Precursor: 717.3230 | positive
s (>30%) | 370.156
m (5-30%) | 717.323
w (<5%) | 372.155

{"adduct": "[2M+Na]+", "formula": "C18H25N3O2S", "instrument": "Bruker timsTOF Pro 2", "collision_energy": "20 eV", "ccs": "264.2"}
